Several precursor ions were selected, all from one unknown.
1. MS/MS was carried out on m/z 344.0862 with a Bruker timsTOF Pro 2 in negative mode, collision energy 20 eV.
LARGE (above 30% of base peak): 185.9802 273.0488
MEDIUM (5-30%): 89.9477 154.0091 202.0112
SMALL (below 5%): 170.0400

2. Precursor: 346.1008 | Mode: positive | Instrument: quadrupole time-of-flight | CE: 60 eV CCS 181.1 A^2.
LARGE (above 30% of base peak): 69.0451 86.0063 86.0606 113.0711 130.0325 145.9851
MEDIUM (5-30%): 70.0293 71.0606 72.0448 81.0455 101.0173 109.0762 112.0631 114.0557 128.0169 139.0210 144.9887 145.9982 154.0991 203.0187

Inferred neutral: 345.0935 from 344.0862 as [M-H]-; 345.0935 from 346.1008 as [M+H]+
State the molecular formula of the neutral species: C12H19N5O3S2
Q: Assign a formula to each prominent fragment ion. from the [M-H]- precursor, 273.0488 C9H13N4O2S2-; 202.0112 C6H8N3OS2-; 185.9802 C5H4N3OS2-; 154.0091 C5H4N3OS-
Tentative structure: N(C(=O)NCC)C(=O)C(C)Sc1nnc(N2CCOCC2)s1
